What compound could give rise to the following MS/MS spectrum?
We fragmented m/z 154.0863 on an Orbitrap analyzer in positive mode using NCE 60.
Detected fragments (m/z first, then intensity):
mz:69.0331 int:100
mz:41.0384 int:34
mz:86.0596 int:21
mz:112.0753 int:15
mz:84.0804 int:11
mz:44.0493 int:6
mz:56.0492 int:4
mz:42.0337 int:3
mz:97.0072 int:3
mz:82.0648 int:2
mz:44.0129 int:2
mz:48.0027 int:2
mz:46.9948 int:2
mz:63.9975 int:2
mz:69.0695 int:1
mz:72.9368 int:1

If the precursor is [M+H-H2O]+, then M = 154.0863 + 17.0033 = 171.0896 Da.
If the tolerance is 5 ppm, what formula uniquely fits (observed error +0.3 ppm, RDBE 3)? C8H13NO3
Product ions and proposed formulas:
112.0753 C6H10NO+, loss of C2H2O
86.0596 C4H8NO+, loss of C4H4O
84.0804 C5H10N+, loss of C3H2O2
69.0331 C4H5O+, loss of C4H7NO
56.0492 C3H6N+, loss of C5H6O2
44.0493 C2H6N+, loss of C6H6O2
41.0384 C3H5+, loss of C5H7NO2
Bond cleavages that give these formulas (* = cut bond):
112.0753 *C(C)N1CCCC1=O
86.0596 *N1CCCC1=O
We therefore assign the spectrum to OC(=O)CC(C)N1CCCC1=O, a compound of formula C8H13NO3.
Caveat: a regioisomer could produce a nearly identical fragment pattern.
